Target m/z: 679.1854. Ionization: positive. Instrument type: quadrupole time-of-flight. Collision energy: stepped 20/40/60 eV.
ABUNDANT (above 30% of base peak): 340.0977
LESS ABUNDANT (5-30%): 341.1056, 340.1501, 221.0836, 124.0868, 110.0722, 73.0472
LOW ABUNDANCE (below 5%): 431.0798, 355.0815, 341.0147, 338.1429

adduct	[2M+H]+
formula	C14H17N3O5S
rdbe	8
smiles	CCN(c1cnn(C)c1)S(=O)(=O)c1ccc(OCC(=O)O)cc1
